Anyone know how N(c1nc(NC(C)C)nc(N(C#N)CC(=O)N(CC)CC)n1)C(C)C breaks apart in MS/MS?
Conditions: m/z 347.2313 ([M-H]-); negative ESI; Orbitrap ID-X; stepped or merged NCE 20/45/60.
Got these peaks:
strong (>30%): 83.0608 347.2298 [C16H27N8O-]
medium (5-30%): 66.0091 150.0538 154.0977 [C7H12N3O-] 179.0928 232.0941 [C9H10N7O-] 274.1409 [C12H16N7O-]
weak (<5%): 41.0140 [CHN2-] 96.0561 [C4H6N3-] 123.0305 146.0339 163.0855 204.0993 [C8H10N7-] 206.1401 [C10H16N5-] 305.1833 [C13H21N8O-]
